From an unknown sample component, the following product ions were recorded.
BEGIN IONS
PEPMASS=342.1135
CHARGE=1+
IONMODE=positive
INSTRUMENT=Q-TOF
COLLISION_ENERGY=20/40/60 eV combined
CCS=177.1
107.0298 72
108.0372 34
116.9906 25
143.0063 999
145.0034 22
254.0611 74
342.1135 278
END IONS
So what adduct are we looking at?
[M+H]+
Formula:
C14H17ClFN5O2
Suggested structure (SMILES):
CN(CC1COCCO1)c1nnnn1Cc1ccc(F)c(Cl)c1
